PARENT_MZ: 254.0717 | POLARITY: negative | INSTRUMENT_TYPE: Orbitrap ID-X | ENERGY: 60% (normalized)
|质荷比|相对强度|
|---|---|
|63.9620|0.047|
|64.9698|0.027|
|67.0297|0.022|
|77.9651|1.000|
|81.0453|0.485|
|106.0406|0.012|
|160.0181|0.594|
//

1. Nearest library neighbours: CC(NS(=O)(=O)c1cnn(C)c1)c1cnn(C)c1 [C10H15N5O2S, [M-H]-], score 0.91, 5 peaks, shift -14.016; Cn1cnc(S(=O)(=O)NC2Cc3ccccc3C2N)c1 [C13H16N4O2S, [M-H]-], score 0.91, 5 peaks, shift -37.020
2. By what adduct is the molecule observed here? [M-H]-
3. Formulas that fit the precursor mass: C9H13N5O2S (-0.1 ppm), C7H7F2N9 (-1.1 ppm), C17H9N3 (-2.6 ppm), C6H11F2N5O4 (+4.2 ppm), C6H14FN5O3S (-4.6 ppm); 10 CHNOPSFCl formulas within 5 ppm
4. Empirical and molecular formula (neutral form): C9H13N5O2S
5. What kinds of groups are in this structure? sulfonamide; imidazole; pyrazole
6. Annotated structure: Cc1[nH]ncc1CNS(=O)(=O)c1cn(C)cn1
